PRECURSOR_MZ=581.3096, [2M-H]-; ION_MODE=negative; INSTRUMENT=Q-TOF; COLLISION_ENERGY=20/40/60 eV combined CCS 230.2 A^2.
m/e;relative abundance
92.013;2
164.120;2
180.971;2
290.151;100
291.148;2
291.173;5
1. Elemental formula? C15H21N3O3
2. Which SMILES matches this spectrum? O=C(NC1CCCC1N1CCC(O)C1)c1cncc(O)c1
3. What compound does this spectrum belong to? 5-hydroxy-N-[(1R,2S)-2-(3-hydroxypyrrolidin-1-yl)cyclopentyl]pyridine-3-carboxamide
